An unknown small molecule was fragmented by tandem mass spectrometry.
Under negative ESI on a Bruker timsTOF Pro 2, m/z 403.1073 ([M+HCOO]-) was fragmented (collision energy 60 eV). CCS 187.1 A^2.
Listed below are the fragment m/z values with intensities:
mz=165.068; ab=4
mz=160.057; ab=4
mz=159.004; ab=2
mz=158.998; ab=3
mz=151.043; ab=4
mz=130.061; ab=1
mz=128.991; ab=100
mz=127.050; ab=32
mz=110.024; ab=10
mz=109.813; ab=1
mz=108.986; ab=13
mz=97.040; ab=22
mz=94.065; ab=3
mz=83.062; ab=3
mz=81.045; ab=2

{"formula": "C16H20ClFN2O4", "smiles": "c1c(C2OCCC2NC(C)C(=O)NCC(=O)OC)ccc(Cl)c1F"}
